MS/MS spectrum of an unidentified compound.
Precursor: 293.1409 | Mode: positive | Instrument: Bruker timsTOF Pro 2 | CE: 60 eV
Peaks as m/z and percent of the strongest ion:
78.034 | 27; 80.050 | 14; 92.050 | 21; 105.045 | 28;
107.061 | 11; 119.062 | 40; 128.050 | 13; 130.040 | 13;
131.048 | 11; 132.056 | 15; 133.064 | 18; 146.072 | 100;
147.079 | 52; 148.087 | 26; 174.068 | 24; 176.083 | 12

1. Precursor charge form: [M+H]+
2. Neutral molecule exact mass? 292.1324
3. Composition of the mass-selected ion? C17H17N4O+
4. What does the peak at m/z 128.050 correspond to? C9H6N+
5. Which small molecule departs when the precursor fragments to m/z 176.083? C8H7N
6. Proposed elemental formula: C17H16N4O
7. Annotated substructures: amide; benzene ring; pyridine; pyrazole
8. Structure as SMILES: Cc1nn(C)c2ncc(C(=O)N3CCc4ccccc43)cc12
9. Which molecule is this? 1-{1,3-dimethyl-1H-pyrazolo[3,4-b]pyridine-5-carbonyl}-2,3-dihydro-1H-indole
